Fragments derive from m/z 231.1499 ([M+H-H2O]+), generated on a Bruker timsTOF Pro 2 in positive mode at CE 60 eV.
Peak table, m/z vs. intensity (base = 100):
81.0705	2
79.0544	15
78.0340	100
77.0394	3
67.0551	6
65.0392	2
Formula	C14H20N2O2
Smiles	O=C(NCC1(O)CCCCCC1)c1ccccn1
